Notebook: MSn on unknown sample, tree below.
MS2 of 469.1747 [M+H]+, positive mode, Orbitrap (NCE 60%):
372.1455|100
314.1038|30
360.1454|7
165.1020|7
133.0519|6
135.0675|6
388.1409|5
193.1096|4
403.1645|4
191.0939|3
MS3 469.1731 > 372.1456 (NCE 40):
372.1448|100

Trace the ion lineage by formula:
C23H26ClN6O3+ -(C2H8ClNO)-> C21H18N5O2+
Formula	C23H25ClN6O3
Class	Oxazinanes / Morpholines
Smiles	CNC(=O)c1ccccc1Nc1nc(Nc2ccc(N3CCOCC3)cc2OC)ncc1Cl
